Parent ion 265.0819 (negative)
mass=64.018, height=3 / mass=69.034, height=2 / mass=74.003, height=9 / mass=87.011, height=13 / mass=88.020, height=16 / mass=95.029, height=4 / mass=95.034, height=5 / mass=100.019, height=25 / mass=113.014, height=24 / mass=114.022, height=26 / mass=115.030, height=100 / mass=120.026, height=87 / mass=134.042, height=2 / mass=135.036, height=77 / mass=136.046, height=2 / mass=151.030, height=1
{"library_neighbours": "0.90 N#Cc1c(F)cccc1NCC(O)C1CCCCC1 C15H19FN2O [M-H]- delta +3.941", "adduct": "[M-H]-", "candidate_formulas": "C13H15FN2OS (+1.0 ppm), C8H10F4N6 (-4.2 ppm), C8H10N8O3 (+6.0 ppm), C15H16ClFO (+6.8 ppm); 25 CHNOPSFCl formulas within 10 ppm", "formula": "C13H15FN2OS", "precursor_ion": "C13H14FN2OS-", "smiles": "N#Cc1c(F)cccc1NCC1(O)CCSCC1", "instrument": "Bruker timsTOF Pro 2", "collision_energy": "60 eV", "ccs": "158.9"}
